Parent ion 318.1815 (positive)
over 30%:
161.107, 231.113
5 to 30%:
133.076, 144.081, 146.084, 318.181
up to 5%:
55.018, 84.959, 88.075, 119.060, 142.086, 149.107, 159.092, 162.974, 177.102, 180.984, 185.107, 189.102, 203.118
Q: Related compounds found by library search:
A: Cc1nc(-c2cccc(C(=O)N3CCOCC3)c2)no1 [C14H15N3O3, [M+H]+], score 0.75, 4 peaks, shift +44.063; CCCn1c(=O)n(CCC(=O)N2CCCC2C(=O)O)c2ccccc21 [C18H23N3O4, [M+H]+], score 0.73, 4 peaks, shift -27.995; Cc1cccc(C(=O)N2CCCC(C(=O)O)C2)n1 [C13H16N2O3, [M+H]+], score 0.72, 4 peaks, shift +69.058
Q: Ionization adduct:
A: [M+H]+
Q: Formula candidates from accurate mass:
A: C17H23N3O3 (+0.9 ppm), C12H26F3N3OS (-2.0 ppm), C13H27F3NO2P (+3.4 ppm), C11H24N7O2P (+4.1 ppm); 14 CHNOPSFCl formulas within 5 ppm
Q: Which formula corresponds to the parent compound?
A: C17H23N3O3
Q: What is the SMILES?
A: CC1(C)Nc2ccccc2N(CCC(=O)N2CCOCC2)C1=O
Q: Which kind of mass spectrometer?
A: Orbitrap ID-X
Q: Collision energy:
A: merged NCE 20/30/60
